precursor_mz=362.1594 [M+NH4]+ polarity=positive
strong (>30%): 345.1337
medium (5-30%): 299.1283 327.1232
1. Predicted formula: C19H20O6
2. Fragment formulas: 345.1337 C19H21O6+; 327.1232 C19H19O5+; 299.1283 C18H19O4+
3. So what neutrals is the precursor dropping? H3N (ammonia from the adduct) to 345.1337
4. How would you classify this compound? Lactones / Gamma butyrolactones
5. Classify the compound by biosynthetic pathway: Terpenoids / Diterpenoids
6. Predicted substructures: lactone; alcohol; furan
7. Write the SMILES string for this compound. c1occc1C1CC2(C(=O)O1)C1CCCC3=C1C(OC3=O)C(O)C2C
8. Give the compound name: Teucrin A
9. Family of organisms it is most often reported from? Lamiaceae
10. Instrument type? Orbitrap ID-X
11. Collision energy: NCE 15
